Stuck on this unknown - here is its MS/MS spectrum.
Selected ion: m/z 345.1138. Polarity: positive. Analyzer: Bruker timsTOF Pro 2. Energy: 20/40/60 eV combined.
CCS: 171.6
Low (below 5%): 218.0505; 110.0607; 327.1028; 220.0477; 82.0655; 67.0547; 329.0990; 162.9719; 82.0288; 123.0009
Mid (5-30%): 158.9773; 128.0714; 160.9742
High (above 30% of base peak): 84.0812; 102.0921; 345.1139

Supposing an [M+H]+ ion, M works out to 345.1138 - 1.0073 = 344.1065 Da.
Elemental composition C16H22Cl2N2O2 (+2.0 ppm, RDBE 6), picked from 94 formulas within 10 ppm.
Annotated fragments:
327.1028 C16H21Cl2N2O+, loss of water (H2O)
218.0505 C10H14Cl2N+, loss of C6H9NO2
128.0714 C6H10NO2+, loss of C10H13Cl2N
110.0607 C6H8NO+, loss of C10H15Cl2NO
102.0921 C5H12NO+, loss of C11H11Cl2NO
84.0812 C5H10N+, loss of C11H13Cl2NO2; tetrahydropyridinium (piperidine type)
Rough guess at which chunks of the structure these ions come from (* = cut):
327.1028 *C1CCCN(C(=O)NCC(C)(C)c2ccc(Cl)c(Cl)c2)C1
218.0505 *NCC(C)(C)c1ccc(Cl)c(Cl)c1
128.0714 *C(=O)N1CCCC(O)C1
110.0607 *C(=O)N1CCCC(*)C1
Final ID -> CC(C)(CNC(=O)N1CCCC(O)C1)c1ccc(Cl)c(Cl)c1 | C16H22Cl2N2O2
